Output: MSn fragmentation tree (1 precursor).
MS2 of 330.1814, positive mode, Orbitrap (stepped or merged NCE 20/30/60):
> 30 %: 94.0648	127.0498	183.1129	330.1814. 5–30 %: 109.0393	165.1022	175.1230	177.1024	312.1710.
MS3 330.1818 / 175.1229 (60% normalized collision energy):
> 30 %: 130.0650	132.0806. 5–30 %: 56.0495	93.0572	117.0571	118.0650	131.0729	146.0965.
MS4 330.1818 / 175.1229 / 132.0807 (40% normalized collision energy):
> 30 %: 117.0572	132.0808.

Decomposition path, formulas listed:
C18H24N3O3+, minus C7H9NO3 gives C11H15N2+, minus C2H5N gives C9H10N+
What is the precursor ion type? [M+H]+. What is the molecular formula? C18H23N3O3. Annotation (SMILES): Cc1noc(C)c1CC(=O)N1CCC(O)(Cc2ccncc2)CC1.
